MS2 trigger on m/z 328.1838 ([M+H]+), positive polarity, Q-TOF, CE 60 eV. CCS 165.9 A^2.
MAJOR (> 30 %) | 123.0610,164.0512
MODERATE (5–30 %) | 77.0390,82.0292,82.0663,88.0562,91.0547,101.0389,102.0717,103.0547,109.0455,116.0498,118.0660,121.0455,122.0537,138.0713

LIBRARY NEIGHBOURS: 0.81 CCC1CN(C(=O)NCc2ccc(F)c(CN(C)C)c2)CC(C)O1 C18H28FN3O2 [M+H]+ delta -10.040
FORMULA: C16H23F2N3O2
FRAGMENTS: 164.0512 C9H7FNO+; 138.0713 C8H9FN+; 123.0610 C8H8F+; 103.0547 C8H7+; 102.0717 C5H9FN+
SMILES: C1C(F)CC(CO)N1C(=O)NCc1ccc(F)c(CN(C)C)c1
NAME: N-({3-[(dimethylamino)methyl]-4-fluorophenyl}methyl)-4-fluoro-2-(hydroxymethyl)pyrrolidine-1-carboxamide
